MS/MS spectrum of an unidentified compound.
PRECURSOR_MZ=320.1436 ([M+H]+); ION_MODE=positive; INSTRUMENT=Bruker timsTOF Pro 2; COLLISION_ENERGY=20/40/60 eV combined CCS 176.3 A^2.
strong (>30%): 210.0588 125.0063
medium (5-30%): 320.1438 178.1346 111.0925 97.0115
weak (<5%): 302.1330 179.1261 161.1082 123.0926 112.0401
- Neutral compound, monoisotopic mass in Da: 319.1354
- Parent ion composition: C16H22N3O2S+
- What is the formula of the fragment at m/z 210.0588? C10H12NO2S+
- What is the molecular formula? C16H21N3O2S
- Detected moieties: amide, thiophene, pyrazole
- Deduced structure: C1(c2c(C)nn(C)c2C)OCCC1NC(=O)c1cscc1C
